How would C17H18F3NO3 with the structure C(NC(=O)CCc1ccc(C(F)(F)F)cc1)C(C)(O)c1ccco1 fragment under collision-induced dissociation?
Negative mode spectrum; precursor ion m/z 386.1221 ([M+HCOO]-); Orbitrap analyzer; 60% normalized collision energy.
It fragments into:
272.0903	9
213.0526	2
199.0374	8
179.0311	3
171.0425	4
159.0427	3
98.0245	4
72.0451	4
70.0295	4
61.9880	18
44.9978	100
41.9982	3
